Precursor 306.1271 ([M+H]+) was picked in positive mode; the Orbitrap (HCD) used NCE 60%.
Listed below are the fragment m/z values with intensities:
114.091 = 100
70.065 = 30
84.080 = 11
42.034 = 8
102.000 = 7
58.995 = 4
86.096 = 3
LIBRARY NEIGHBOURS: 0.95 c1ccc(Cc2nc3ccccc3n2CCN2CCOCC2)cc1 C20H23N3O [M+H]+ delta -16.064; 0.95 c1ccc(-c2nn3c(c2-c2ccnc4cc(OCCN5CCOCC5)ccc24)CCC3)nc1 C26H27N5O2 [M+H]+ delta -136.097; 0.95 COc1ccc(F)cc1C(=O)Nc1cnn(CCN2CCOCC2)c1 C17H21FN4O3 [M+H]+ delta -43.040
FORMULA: C15H19N3O2S
SMILES: Cc1ccc(-c2nnc(SCCN3CCOCC3)o2)cc1
